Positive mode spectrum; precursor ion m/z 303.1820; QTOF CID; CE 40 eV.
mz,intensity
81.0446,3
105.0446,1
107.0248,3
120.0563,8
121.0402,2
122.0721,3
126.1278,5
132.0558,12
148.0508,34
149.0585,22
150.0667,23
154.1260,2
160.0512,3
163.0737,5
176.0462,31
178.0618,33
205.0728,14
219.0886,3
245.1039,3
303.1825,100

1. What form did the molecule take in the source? [M+H]+
2. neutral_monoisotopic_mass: 302.1743
3. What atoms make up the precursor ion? C16H23N4O2+
4. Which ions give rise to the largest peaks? 205.0728 C9H9N4O2+, 178.0618 C8H8N3O2+, 176.0462 C8H6N3O2+, 150.0667 C7H8N3O+, 148.0508 C7H6N3O+
5. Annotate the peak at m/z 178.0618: C8H8N3O2+
6. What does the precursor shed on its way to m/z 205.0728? C7H14
7. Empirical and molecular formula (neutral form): C16H22N4O2
8. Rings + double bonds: 8
9. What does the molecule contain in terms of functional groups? amide; pyridine; pyrrolidine; imidazole
10. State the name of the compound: 1-methyl-7-[3-(2-methylpropyl)pyrrolidine-1-carbonyl]-1H,4H,5H-imidazo[4,5-b]pyridin-5-one
11. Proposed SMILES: CC(C)CC1CCN(C(=O)c2cc(=O)[nH]c3ncn(C)c23)C1
